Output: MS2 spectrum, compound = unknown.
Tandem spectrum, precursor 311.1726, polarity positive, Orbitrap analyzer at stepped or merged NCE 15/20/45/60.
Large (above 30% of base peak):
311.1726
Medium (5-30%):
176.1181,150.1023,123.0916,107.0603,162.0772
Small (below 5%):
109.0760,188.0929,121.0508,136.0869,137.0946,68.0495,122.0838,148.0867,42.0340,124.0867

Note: [M+H]+ assumed; M = 311.1726 - 1.0073 = 310.1653 Da.
Candidates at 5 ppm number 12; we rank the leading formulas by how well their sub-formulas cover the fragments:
C15H18N8 -0.4 ppm, 100%
C12H19FN8O -4.1 ppm, 100%
C14H22N4O4 +3.9 ppm, 89%
C7H19F5N8 +0.1 ppm, 32%
Rather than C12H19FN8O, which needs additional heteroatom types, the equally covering C15H18N8 is selected (-0.4 ppm, RDBE 11).
Explaining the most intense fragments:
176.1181 C10H14N3+, loss of C5H5N5
162.0772 C7H8N5+, loss of C8H11N3
150.1023 C8H12N3+, loss of C7H7N5
109.0760 C6H9N2+, loss of C9H10N6
107.0603 C6H7N2+, loss of C9H12N6
Give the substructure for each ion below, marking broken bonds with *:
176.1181 *CCN(CC*)c1cc(C)nc(C)n1
109.0760 *c1cc(C)nc(C)n1
107.0603 *c1cc(C)nc(C)n1
ID: N1(c2ccc3nncn3n2)CCN(c2cc(C)nc(C)n2)CC1  FORMULA: C15H18N8
